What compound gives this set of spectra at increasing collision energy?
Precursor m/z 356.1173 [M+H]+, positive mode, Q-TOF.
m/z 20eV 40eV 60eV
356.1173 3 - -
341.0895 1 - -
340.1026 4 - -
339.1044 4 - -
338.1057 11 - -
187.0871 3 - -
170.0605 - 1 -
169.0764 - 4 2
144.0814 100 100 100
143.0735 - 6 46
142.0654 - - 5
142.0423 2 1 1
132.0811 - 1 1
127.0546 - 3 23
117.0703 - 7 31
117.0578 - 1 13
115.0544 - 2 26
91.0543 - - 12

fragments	338.1057 C19H17ClN3O+, 144.0814 C10H10N+, 143.0735 C10H9N+, 127.0546 C10H7+, 117.0578 C8H7N+, 115.0544 C9H7+, 91.0543 C7H7+
formula	C19H18ClN3O2
smiles	Cc1ccc(NC(=O)C(=O)NCCc2c[nH]c3ccccc23)cc1Cl
name	N'-(3-chloro-4-methylphenyl)-N-[2-(1H-indol-3-yl)ethyl]ethanediamide
